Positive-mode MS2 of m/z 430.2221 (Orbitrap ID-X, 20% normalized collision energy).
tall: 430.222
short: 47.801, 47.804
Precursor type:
[M+H]+
What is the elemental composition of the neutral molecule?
C24H31NO6
